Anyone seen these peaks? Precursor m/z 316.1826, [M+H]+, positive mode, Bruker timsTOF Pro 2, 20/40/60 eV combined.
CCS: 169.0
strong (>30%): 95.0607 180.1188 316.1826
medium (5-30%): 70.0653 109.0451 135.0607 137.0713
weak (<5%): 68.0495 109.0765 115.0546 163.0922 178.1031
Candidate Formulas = C18H22FN3O (+2.0 ppm), C16H27FNO2P (-3.2 ppm), C8H20F3N9O (+3.3 ppm), C18H25N3S (-5.1 ppm), C15H26FN3OS (-8.7 ppm); 22 CHNOPSFCl formulas within 10 ppm
Formula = C18H22FN3O
Fragments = 180.1188 C11H15FN+, 137.0713 C7H9N2O+, 109.0451 C7H6F+, 95.0607 C5H7N2+, 70.0653 C4H8N+
Smiles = Cn1cc(CCC(=O)N2CCCC2Cc2cccc(F)c2)cn1
